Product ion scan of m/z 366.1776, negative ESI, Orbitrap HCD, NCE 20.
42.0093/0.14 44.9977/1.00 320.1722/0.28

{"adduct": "[M+HCOO]-", "neutral_mass": "321.1801", "formula": "C15H23N5O3", "smiles": "CCCCn1nnnc1NCc1ccc(OC)c(OC)c1OC", "name": "1-butyl-N-(2,3,4-trimethoxybenzyl)-1H-tetrazol-5-amine"}
